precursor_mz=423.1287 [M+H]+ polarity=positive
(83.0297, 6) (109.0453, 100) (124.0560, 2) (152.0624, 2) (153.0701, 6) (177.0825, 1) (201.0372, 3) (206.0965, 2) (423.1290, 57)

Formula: C22H19FN4O2S
Diagnostic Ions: 109.0453 = fluorobenzyl
Smiles: Cc1c(NS(=O)(=O)c2cccc(-c3ccccc3)c2)nnn1Cc1cccc(F)c1
Instrument: Bruker timsTOF Pro 2
Collision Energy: stepped 20/40/60 eV
Ccs: 199.8
